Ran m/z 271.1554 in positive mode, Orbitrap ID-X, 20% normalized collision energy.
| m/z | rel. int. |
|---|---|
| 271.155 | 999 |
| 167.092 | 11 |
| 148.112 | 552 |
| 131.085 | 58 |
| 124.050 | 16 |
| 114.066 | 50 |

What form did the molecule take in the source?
[M+H]+
Formulas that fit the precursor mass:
C15H18N4O (+0.2 ppm), C7H20ClFN8 (-0.8 ppm), C11H23FO6 (+1.0 ppm), C15H26S2 (+2.0 ppm), C12H19FN4O2 (-4.0 ppm); 6 CHNOPSFCl formulas within 5 ppm
Which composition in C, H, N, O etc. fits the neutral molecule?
C15H18N4O
Which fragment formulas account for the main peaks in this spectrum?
148.112 C10H14N+; 131.085 C10H11+
If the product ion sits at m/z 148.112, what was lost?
C5H5N3O
Translate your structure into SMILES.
Cc1nc(CC(=O)N2Cc3ccccc3CC2C)n[nH]1
